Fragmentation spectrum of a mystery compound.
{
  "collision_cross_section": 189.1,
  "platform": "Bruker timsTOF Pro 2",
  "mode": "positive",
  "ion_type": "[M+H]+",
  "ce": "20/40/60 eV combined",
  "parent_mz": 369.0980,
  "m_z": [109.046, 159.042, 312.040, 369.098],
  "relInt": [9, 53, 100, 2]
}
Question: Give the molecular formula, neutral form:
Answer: C18H16ClF3N2O
Question: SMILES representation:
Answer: FC(F)(F)c1ccc(CNc2ccc(C(=O)NC3CC3)c(Cl)c2)cc1
